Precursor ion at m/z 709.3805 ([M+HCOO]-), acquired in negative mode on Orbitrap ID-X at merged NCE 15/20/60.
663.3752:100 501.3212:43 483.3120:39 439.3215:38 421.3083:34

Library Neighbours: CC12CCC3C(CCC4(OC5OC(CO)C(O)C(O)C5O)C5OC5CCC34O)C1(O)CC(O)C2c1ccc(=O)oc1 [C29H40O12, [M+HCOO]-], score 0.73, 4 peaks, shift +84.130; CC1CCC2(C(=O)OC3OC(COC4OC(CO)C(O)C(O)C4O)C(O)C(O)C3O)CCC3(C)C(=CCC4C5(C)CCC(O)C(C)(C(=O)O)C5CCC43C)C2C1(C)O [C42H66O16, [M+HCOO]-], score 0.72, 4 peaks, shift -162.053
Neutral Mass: 664.3823
Formula: C36H56O11
Fragments: 663.3752 C36H55O11-, 501.3212 C30H45O6-, 483.3120 C30H43O5-, 439.3215 C29H43O3-
Smiles: CC1CCC2(C(=O)OC3OC(CO)C(O)C(O)C3O)CCC3(C)C(=CCC4C5(C)CCC(O)C(C)(C(=O)O)C5CCC43C)C2C1(C)O
Name: Ilexsaponin A1
Main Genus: Ilex
